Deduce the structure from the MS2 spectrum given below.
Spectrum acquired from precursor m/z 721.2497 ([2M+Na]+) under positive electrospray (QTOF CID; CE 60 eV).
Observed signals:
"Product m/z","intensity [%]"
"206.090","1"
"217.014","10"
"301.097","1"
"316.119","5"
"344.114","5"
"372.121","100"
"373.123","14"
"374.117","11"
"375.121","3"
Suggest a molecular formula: C16H20ClN5O2. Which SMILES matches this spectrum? CC(=O)Nc1ccc(Cl)cc1NC(=O)c1cn(CCC(C)C)nn1.
